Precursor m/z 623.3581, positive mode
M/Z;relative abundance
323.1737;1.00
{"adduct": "[2M+Na]+", "formula": "C18H24N2O2", "instrument": "Bruker timsTOF Pro 2", "collision_energy": "20 eV", "ccs": "256.3"}
